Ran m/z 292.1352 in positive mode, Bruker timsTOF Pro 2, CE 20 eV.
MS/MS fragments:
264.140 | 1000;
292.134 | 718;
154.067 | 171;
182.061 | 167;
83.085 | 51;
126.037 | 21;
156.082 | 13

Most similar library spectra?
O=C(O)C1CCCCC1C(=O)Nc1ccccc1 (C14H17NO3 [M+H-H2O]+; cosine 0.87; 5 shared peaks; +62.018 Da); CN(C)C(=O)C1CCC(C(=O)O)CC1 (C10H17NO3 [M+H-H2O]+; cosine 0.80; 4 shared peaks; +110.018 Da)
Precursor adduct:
[M+H-H2O]+
Formulas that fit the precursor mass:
C9H20FN7O2S (+0.5 ppm), C9H17F6N5 (-1.1 ppm), C16H20FNO4 (+2.8 ppm), C17H21F2NS (+7.2 ppm), C9H17F2N7O3 (+7.7 ppm); 29 CHNOPSFCl formulas within 10 ppm
What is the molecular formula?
C16H20FNO4
Best-matching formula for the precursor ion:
C16H19FNO3+
Assigned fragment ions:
264.140 C15H19FNO2+; 182.061 C9H9FNO2+; 154.067 C8H9FNO+; 83.085 C6H11+
Annotated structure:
OC(=O)C1CCCC(C(=O)Nc2ccc(OCC)cc2F)C1
Can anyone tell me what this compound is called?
3-[(4-ethoxy-2-fluorophenyl)carbamoyl]cyclohexane-1-carboxylic acid
